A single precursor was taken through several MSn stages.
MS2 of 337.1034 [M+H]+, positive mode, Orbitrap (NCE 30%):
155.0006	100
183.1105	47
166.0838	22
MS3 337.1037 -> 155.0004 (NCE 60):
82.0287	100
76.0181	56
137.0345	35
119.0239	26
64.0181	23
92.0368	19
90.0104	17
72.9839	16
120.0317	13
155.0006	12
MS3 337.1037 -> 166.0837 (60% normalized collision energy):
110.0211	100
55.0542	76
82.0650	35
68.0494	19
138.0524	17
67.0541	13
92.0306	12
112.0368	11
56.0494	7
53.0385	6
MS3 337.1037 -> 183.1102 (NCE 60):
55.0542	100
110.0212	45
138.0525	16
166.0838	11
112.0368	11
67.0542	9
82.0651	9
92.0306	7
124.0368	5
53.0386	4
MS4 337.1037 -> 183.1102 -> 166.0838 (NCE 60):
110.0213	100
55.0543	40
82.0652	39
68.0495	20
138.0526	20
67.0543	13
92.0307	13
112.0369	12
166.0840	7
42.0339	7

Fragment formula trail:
C13H17ClF3N4O+ -(C7H13F3N2)-> C6H4ClN2O+
C13H17ClF3N4O+ -(C6H6ClN3O)-> C7H11F3N+
C13H17ClF3N4O+ -(C6H3ClN2O)-> C7H14F3N2+ -(H3N)-> C7H11F3N+
{"formula": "C13H16ClF3N4O", "smiles": "O=C(NCC1CCN(CC(F)(F)F)C1)Nc1cncc(Cl)c1"}
